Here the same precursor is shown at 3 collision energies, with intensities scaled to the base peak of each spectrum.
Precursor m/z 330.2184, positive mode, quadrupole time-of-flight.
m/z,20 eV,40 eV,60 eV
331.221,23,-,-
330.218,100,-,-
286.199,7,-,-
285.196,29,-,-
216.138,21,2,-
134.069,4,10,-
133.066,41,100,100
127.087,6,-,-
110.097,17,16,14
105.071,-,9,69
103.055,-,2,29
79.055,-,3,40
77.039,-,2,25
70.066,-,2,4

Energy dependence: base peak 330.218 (C19H28N3O2+) at low CE -> 133.066 (C9H9O+) at high CE.
ADDUCT	[M+H]+
FRAGMENTS	285.196 C18H25N2O+, 216.138 C14H18NO+, 133.066 C9H9O+, 110.097 C7H12N+, 105.071 C8H9+, 103.055 C8H7+, 79.055 C6H7+, 77.039 C6H5+
FORMULA	C19H27N3O2
SMILES	CCc1ccc(C(=O)N2CCC(N3CCCC3C(N)=O)CC2)cc1
